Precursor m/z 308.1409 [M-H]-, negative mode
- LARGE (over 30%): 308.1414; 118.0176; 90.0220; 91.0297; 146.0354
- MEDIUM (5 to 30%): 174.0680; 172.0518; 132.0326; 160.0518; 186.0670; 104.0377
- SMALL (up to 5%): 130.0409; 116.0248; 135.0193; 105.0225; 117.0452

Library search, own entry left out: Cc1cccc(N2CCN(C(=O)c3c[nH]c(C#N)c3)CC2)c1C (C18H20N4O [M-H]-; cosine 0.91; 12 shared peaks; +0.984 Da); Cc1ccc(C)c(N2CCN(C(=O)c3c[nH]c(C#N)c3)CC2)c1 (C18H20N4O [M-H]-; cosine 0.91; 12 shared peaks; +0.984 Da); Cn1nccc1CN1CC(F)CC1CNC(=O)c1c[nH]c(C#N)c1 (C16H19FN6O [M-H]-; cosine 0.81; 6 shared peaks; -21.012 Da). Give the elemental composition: C18H19N3O2. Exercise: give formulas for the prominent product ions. 118.0176 C6H2N2O-; 91.0297 C5H3N2-; 90.0220 C5H2N2-. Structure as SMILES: N#Cc1cc(C(=O)N2CCOC(CCc3ccccc3)C2)c[nH]1. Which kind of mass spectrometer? Bruker timsTOF Pro 2. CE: 40 eV. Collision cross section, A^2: 178.4.
